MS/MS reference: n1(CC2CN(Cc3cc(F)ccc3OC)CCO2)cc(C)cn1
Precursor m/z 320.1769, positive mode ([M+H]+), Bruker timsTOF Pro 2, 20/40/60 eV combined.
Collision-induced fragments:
mass/charge	RelativeIntensity %	label
109.0457	100	C7H6F+
139.0562	83	C8H8FO+
320.1774	63	C17H23FN3O2+
83.0296	16	C5H4F+
111.0610	11	C7H8F+
121.0769	3
91.0550	3
139.0880	2
Ion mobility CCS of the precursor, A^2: 173.7
